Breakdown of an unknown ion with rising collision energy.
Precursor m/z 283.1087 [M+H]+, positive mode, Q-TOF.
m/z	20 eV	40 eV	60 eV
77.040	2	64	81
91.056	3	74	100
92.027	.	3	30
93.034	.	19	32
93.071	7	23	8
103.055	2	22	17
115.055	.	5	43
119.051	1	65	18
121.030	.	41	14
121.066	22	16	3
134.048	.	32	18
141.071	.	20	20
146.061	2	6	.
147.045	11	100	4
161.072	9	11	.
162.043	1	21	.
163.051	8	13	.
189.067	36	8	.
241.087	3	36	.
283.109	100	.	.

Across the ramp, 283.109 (C16H15N2O3+) is the base peak at the low end and 91.056 (C7H7+) at the high end.
- So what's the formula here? C16H14N2O3
- Best-matching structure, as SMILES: c1ccc(OCCOc2cccc(-c3nnco3)c2)cc1
